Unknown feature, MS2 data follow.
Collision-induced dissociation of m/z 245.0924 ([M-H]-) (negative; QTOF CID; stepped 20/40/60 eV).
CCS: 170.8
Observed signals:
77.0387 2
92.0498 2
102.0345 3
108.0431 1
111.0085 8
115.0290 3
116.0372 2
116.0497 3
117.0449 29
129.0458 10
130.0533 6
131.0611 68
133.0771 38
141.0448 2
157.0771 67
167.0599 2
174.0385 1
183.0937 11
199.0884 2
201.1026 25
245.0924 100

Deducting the [M-H]- adduct from the precursor gives 245.0924 + 1.0073 = 246.0997 Da.
Neutral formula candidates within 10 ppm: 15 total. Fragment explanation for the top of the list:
C9H18F3O2P +0.1 ppm, 79%
C7H15N6O2P +1.1 ppm, 94%
C13H14N2O3 -3.1 ppm, 99%
C11H19O4P -9.8 ppm, 84%
The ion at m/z 183.0937 discriminates the candidates: C13H14N2O3 gives C12H11N2-, while C7H15N6O2P offers no subformula.
Fragments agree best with C13H14N2O3, which has 8 rings plus double bonds and a -3.1 ppm error.
Fragment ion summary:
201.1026 C12H13N2O-, loss of carbon dioxide (CO2)
183.0937 C12H11N2-, loss of CH2O3
157.0771 C10H9N2-, loss of C3H4O3
133.0771 C8H9N2-, loss of C5H4O3
131.0611 C8H7N2-, loss of C5H6O3
129.0458 C8H5N2-, loss of C5H8O3
117.0449 C7H5N2-, loss of C6H8O3
Fragment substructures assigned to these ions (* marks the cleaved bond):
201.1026 *C1CC1C(=O)N1CCNc2ccccc21
133.0771 *N1CCNc2ccccc21
131.0611 *N1CCNc2ccccc21
Best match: O=C(O)C1CC1C(=O)N1CCNc2ccccc21 [C13H14N2O3]
